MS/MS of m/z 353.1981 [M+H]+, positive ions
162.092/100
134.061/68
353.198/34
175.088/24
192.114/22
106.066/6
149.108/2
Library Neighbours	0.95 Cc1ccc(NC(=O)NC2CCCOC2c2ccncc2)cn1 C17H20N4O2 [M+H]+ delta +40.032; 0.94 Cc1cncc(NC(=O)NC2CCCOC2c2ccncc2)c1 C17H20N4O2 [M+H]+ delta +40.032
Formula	C20H24N4O2
Precursor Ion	C20H25N4O2+
Fragments	192.114 C10H14N3O+, 175.088 C10H11N2O+, 162.092 C10H12NO+, 134.061 C8H8NO+, 106.066 C7H8N+
Rdbe	11
Groups	urea; pyridine
Name	3-[(2R,3S)-2-(pyridin-4-yl)oxan-3-yl]-1-(5,6,7,8-tetrahydroquinolin-3-yl)urea
Smiles	O=C(Nc1cnc2c(c1)CCCC2)NC1CCCOC1c1ccncc1
Instrument	Bruker timsTOF Pro 2
Collision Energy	stepped 20/40/60 eV
Ccs	184.7
